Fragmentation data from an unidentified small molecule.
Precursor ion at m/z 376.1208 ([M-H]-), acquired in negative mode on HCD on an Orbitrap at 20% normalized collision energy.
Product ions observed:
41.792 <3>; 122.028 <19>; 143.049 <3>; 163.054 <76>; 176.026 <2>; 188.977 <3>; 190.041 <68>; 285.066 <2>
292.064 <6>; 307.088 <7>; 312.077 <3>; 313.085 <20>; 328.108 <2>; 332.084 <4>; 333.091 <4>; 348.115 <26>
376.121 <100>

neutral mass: 377.1288
precursor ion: C20H15FN5O2-
fragments: 143.049 C10H7O-
formula: C20H16FN5O2
rdbe: 15
groups: amide, methoxy, benzene ring, aryl fluoride
smiles: COc1ccc(C(=O)Nc2ccc(F)c(-n3nnnc3C)c2)c2ccccc12
